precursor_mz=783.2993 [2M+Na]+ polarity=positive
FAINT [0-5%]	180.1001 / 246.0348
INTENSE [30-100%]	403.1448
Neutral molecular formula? C19H22F2N2O4. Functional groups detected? carboxylic acid; amide; lactam; benzene ring; piperidine; aryl fluoride. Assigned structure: O=C(O)CCC1CCCN(C(=O)C2CCN(c3cc(F)cc(F)c3)C2=O)C1. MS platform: Bruker timsTOF Pro 2. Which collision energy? 60 eV. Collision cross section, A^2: 250.9.
